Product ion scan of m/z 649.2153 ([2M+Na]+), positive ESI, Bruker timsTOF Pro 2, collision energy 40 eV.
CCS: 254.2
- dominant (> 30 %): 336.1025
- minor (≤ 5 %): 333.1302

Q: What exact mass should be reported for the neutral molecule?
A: 313.1126
Q: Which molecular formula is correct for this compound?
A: C15H17F2NO4
Q: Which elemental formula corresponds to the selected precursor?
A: C30H34F4N2NaO8+
